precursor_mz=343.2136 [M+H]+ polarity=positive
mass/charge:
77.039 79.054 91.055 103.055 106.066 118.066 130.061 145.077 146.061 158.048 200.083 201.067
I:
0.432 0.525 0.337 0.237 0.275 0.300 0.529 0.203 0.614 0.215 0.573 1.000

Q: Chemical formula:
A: C19H26N4O2
Q: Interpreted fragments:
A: 201.067 C11H9N2O2+, 200.083 C11H10N3O+, 91.055 C7H7+, 79.054 C6H7+, 77.039 C6H5+
Q: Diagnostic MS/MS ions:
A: 77.039 = phenyl
Q: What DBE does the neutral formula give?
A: 9
Q: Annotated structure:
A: Cc1ccc(-n2[nH]c(C(=O)N3CCN(C)CC3C(C)C)cc2=O)cc1
Q: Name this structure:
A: 5-[4-methyl-2-(propan-2-yl)piperazine-1-carbonyl]-2-(4-methylphenyl)-2,3-dihydro-1H-pyrazol-3-one
Q: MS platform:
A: Bruker timsTOF Pro 2
Q: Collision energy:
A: 60 eV
Q: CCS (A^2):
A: 185.0
